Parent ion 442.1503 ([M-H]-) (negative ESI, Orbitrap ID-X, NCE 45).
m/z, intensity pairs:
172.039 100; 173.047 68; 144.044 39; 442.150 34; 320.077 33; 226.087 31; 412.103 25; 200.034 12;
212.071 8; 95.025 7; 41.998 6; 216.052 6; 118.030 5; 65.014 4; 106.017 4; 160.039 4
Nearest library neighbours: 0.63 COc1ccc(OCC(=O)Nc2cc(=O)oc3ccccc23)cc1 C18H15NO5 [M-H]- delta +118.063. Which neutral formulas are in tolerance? C13H23F2N7O8 (-0.1 ppm), C11H23ClF5N9O2 (-1.7 ppm), C24H21N5O4 (-4.0 ppm); 100 CHNOPSFCl formulas within 5 ppm. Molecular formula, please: C24H21N5O4. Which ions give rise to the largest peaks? 412.103 C22H14N5O4-; 320.077 C16H10N5O3-; 226.087 C14H12NO2-; 200.034 C9H4N4O2-; 173.047 C8H5N4O-; 172.039 C8H4N4O-; 144.044 C7H4N4-; 95.025 C4H3N2O-. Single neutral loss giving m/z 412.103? C2H6. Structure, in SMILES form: COc1ccc(C(NC(=O)c2cnc(-c3cccnn3)[nH]c2=O)c2ccc(OC)cc2)cc1.
